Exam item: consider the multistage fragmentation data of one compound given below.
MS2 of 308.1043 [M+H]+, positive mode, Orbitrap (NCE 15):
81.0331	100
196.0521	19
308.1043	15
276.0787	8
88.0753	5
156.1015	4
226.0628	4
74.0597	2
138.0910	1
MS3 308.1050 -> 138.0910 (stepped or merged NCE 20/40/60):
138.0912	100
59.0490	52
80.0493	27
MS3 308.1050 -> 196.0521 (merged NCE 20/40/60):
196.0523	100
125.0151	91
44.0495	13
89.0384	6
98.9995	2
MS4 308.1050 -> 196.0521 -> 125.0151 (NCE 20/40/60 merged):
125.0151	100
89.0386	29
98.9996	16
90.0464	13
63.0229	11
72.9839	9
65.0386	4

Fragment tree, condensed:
C16H19ClNO3+ -(C8H7ClO2)-> C8H12NO+
C16H19ClNO3+ -(C6H8O2)-> C10H11ClNO+ -(C3H5NO)-> C7H6Cl+
1. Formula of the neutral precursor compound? C16H18ClNO3
2. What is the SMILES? COCCN(Cc1ccoc1)C(=O)Cc1ccccc1Cl
